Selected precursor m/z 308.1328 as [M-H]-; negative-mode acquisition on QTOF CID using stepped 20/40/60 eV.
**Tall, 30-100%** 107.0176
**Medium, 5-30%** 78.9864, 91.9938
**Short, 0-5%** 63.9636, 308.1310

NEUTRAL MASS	309.1399
PRECURSOR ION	C16H22NO3S-
FRAGMENTS	107.0176 C3H7O2S-; 91.9938 C2H4O2S-; 78.9864 CH3O2S-; 63.9636 O2S-
FORMULA	C16H23NO3S
RDBE	6
GROUPS	amide, sulfone, benzene ring
SMILES	CC(C(=O)NC1CCCCC1c1ccccc1)S(C)(=O)=O
NAME	2-methanesulfonyl-N-(2-phenylcyclohexyl)propanamide
